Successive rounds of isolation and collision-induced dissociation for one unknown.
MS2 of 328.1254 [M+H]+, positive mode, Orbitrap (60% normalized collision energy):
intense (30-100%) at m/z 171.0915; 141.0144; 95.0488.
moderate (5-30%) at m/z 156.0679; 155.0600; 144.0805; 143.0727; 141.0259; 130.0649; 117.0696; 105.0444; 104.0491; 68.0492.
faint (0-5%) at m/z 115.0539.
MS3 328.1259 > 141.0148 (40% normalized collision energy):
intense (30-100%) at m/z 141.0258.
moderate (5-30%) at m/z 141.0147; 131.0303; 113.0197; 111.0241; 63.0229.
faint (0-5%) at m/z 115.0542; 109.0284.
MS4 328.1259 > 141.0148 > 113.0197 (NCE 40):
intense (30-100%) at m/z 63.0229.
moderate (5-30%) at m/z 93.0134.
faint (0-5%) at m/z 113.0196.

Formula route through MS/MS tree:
C18H16F2N3O+ -(C11H13N3)-> C7H3F2O+ -(CO)-> C6H3F2+
- Write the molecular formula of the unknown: C18H15F2N3O
- SMILES: O=C(NCCc1cnn(-c2ccccc2)c1)c1cccc(F)c1F
